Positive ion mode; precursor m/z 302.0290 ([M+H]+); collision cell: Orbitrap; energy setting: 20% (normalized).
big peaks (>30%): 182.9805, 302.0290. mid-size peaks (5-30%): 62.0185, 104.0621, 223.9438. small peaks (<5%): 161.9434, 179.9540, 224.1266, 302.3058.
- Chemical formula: C14H12BrN3
- Annotate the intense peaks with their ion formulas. 182.9805 C8H8Br+, 104.0621 C8H8+
- Identify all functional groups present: nitrile; benzene ring; pyridine; aryl bromide
- Enter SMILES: N#Cc1cccnc1NCCc1ccc(Br)cc1
